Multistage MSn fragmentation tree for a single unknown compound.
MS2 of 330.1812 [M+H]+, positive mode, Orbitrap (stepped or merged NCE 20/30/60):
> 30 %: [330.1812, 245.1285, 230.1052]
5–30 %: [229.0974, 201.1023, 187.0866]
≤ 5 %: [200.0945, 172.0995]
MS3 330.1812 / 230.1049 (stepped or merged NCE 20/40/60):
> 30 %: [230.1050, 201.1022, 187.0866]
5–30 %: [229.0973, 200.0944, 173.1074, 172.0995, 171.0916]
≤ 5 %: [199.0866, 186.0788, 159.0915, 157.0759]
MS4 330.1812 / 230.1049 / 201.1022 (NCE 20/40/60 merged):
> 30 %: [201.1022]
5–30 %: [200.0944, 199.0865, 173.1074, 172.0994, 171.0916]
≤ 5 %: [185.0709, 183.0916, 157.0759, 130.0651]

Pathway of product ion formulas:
C18H24N3O3+, minus C5H10NO gives C13H14N2O2+, minus CHO gives C12H13N2O+
Deduce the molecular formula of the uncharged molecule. C18H23N3O3. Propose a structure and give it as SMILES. COc1cc(OC)c2nc(C)c3c(c2c1)CN(C(=O)NC(C)C)C3.
